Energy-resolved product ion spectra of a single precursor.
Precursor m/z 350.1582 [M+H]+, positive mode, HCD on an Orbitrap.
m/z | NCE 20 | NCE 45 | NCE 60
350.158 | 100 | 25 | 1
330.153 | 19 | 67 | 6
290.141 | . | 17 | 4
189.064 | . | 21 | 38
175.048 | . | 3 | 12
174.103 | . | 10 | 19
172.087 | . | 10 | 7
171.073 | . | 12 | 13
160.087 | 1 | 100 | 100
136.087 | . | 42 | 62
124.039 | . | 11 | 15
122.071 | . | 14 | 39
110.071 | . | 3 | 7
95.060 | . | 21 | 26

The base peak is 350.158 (C17H19F3N5+) when the collision energy is low and 160.087 (C9H10N3+) when it is high.
What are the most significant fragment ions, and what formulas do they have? 330.153 C17H18F2N5+; 290.141 C17H16N5+; 189.064 C8H8F3N2+; 175.048 C7H6F3N2+; 174.103 C10H12N3+; 172.087 C10H10N3+; 171.073 C8H9F2N2+; 160.087 C9H10N3+
Which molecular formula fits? C17H18F3N5
Inferred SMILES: C(F)(F)(F)c1ccc(N2CC3CN(c4nccc(C)n4)CC3C2)cn1
